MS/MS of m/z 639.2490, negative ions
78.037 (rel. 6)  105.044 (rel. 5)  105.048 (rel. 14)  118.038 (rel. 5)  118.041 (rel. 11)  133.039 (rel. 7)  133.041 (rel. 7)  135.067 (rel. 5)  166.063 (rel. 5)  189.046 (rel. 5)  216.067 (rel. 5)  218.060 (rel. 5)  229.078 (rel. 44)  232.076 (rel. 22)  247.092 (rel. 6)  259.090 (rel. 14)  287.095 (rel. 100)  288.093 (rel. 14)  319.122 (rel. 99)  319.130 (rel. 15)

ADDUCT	[2M-H]-
FORMULA	C15H17FN4O3
FRAGMENTS	319.122 C15H16FN4O3-; 287.095 C14H12FN4O2-; 118.041 C6H4N3-
SMILES	COC1CN(C(=O)c2ccc(CO)c(F)c2)CC1c1c[nH]nn1
INSTRUMENT	Bruker timsTOF Pro 2
COLLISION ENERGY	60 eV
CCS	233.5
